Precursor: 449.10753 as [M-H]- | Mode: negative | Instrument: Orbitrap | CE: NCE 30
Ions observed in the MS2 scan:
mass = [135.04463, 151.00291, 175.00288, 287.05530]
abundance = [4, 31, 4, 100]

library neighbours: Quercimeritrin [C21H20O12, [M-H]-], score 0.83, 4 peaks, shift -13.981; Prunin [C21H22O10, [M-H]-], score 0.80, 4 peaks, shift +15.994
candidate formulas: C17H30Cl2F2N2OS2 (+0.8 ppm), C16H23ClN4O9 (-1.2 ppm), C21H22O11 (-3.1 ppm), C15H20F2N6O6S (+3.3 ppm), C12H24FN4O11P (-3.4 ppm); 164 CHNOPSFCl formulas within 5 ppm
formula: C21H22O11
neutral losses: C6H10O5 (an anhydrohexose) to 287.05530
class: Flavonoid glycosides
np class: Shikimates and Phenylpropanoids > Flavonoids
name: Eriodictyol-7-O-glucoside
smiles: O=C1CC(c2ccc(O)c(O)c2)Oc2cc(OC3OC(CO)C(O)C(O)C3O)cc(O)c21
reported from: Viscum coloratum, Viscum articulatum, Mentha x piperita, Coleogyne ramosissima and 2 more
